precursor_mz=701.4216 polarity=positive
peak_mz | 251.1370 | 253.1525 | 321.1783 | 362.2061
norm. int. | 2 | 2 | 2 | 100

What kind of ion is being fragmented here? [2M+Na]+. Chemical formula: C17H29N3O4. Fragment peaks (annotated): 362.2061 C17H29N3NaO4+. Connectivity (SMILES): N1(Cc2c(C)noc2C)CC(COCC(=O)N(C)C)OC(C)(C)C1. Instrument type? Bruker timsTOF Pro 2. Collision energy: 60 eV. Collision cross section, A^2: 261.8.
